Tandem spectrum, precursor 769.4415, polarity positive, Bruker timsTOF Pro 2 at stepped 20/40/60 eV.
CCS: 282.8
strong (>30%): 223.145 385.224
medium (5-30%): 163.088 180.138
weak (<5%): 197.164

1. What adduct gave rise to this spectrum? [2M+H]+
2. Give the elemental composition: C21H28N4O3
3. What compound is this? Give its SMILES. O=C(NCCc1noc2ccccc12)NC1CCC(C(=O)N2CCCCC2)C1
